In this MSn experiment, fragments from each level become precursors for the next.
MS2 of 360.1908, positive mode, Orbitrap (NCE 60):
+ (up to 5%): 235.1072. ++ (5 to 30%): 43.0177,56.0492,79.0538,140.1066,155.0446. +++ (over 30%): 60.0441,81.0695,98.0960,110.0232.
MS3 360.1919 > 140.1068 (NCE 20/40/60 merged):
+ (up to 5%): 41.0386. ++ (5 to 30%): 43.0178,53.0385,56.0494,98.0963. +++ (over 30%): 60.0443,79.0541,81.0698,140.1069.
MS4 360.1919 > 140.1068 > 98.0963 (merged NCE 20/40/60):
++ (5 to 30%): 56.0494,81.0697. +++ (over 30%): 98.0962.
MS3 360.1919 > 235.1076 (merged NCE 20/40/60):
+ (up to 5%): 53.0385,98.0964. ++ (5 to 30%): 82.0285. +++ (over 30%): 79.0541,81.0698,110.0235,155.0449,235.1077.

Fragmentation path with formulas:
C19H26N3O4+ -(C11H12N2O3)-> C8H14NO+ -(C2H2O)-> C6H12N+
C19H26N3O4+ -(C7H11NO)-> C12H15N2O3+
ADDUCT	[M+H]+
FORMULA	C19H25N3O4
SMILES	CC(=O)NC1CCC(NC(=O)CN2C(=O)C3C4C=CC(C4)C3C2=O)CC1
